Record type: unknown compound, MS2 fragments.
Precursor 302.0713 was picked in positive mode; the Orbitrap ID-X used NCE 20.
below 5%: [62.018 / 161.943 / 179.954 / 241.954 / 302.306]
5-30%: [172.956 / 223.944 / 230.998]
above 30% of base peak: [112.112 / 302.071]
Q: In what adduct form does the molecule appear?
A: [M+H]+
Q: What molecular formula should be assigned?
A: C14H17Cl2NO2
Q: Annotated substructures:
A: ester; tertiary amine; benzene ring; pyrrolidine; aryl chloride
Q: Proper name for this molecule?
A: 1-(pyrrolidin-1-yl)propan-2-yl 2,4-dichlorobenzoate
Q: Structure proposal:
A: CC(CN1CCCC1)OC(=O)c1ccc(Cl)cc1Cl
